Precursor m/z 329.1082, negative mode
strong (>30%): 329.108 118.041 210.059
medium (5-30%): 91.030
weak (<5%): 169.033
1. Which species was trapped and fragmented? [M-H]-
2. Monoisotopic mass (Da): 330.1150
3. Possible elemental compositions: C16H15F5N2 (-0.2 ppm), C24H14N2 (-0.7 ppm), C16H18N4O2S (+1.3 ppm), C18H19ClN2O2 (+6.0 ppm), C13H28ClO3PS (-9.3 ppm); 67 CHNOPSFCl formulas within 10 ppm
4. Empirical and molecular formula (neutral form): C16H18N4O2S
5. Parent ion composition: C16H17N4O2S-
6. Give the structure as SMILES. Cc1ccc(S(=O)(=O)NC(C)c2nnc3ccccn23)cc1C
7. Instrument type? Bruker timsTOF Pro 2
8. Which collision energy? stepped 20/40/60 eV
9. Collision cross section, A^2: 175.6
